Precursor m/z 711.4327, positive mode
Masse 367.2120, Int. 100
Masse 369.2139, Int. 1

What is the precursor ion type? [2M+Na]+. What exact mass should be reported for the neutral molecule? 344.2212. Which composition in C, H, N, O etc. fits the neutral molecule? C19H28N4O2. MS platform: Bruker timsTOF Pro 2. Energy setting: 40 eV. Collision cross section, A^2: 256.5.
